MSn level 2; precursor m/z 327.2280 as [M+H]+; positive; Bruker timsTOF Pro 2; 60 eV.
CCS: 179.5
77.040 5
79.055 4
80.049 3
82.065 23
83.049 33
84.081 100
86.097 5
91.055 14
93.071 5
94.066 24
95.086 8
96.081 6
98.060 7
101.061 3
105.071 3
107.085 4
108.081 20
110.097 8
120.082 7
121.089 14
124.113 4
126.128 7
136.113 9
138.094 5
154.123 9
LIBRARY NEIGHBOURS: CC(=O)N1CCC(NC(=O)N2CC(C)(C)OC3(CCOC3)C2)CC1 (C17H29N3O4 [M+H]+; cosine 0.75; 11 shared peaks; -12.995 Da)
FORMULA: C17H30N2O4
PRECURSOR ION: C17H31N2O4+
FRAGMENTS: 94.066 C6H8N+; 84.081 C5H10N+; 83.049 C5H7O+
SMILES: CC1(C)CN(C(=O)NCCCC2CCOC2)CC2(CCOC2)O1
